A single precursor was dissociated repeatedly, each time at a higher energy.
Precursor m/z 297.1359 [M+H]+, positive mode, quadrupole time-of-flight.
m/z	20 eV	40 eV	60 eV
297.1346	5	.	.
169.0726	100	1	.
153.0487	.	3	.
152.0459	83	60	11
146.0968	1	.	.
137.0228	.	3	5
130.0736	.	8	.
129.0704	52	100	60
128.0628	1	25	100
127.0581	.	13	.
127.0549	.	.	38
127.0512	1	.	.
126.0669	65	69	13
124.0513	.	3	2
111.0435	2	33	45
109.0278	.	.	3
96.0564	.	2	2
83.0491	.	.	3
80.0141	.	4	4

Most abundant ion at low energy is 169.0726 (C6H9N4O2+); at high energy it is 128.0628 (C10H8+).
- Give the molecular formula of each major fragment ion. 169.0726 C6H9N4O2+; 152.0459 C6H6N3O2+; 129.0704 C10H9+; 128.0628 C10H8+; 127.0549 C10H7+; 126.0669 C5H8N3O+
- Neutral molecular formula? C16H16N4O2
- Predicted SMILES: c1cc(OC)nnc1NC(=O)N1C2CCC1c1ccccc12
